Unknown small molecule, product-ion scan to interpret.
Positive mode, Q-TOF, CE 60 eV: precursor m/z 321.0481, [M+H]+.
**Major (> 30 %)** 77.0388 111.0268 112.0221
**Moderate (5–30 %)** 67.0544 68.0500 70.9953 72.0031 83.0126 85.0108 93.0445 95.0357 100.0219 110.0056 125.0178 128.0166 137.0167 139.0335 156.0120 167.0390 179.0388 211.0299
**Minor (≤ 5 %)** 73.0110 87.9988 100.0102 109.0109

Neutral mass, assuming [M+H]+: 321.0481 - 1.0073 = 320.0408 Da.
Of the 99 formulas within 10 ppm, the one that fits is C13H12N4O2S2 (+2.0 ppm, RDBE 10).
Taking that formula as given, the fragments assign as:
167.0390 C6H7N4S+, loss of C7H6O2S
156.0120 C6H6NO2S+, loss of C7H7N3S
112.0221 C5H6NS+, loss of C8H7N3O2S
111.0268 C6H7S+, loss of C7H6N4O2S
85.0108 C4H5S+, loss of C9H8N4O2S
Q: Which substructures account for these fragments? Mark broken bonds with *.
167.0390 *c1sc(-c2nnc[nH]2)nc1C
156.0120 *COC(=O)c1sc(*)nc1C
111.0268 *CCc1cccs1
85.0108 *c1cccs1
Formula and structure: C13H12N4O2S2; Cc1nc(-c2nnc[nH]2)sc1C(=O)OCCc1cccs1
